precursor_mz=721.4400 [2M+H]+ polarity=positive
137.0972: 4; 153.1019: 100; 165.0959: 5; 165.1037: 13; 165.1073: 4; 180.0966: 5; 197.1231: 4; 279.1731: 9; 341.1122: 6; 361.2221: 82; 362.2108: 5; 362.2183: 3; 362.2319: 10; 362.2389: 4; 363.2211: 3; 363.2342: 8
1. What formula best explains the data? C19H28N4O3
2. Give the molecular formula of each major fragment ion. 361.2221 C19H29N4O3+, 165.1037 C9H13N2O+, 153.1019 C8H13N2O+, 137.0972 C9H13O+
3. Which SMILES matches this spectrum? COC1C2CC3CN(C(=O)NCC4CCOC4c4ccnn4C)C1C3C2
4. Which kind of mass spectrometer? Bruker timsTOF Pro 2
5. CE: 20/40/60 eV combined
